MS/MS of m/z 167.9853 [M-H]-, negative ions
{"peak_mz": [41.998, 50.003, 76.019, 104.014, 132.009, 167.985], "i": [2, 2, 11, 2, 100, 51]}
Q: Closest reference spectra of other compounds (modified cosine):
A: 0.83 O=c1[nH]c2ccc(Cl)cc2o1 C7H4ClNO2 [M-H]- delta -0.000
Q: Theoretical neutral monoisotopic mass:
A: 168.9931
Q: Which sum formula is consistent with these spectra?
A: C7H4ClNO2
Q: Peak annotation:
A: 132.009 C7H2NO2-
Q: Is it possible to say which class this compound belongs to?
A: Benzoxazoles / Benzoxazolones
Q: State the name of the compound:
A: chlorzoxazone
Q: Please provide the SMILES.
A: O=c1[nH]c2cc(Cl)ccc2o1
Q: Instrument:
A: Orbitrap ID-X
Q: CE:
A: NCE 45
